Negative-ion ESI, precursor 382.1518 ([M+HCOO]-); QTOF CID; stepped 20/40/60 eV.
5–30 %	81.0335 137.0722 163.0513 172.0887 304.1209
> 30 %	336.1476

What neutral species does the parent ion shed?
CH2O2 (formic acid from the adduct) to 336.1476
What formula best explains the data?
C18H19N5O2
Best-matching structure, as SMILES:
COc1ncccc1CNC(=O)Nc1cnn(Cc2ccccc2)c1
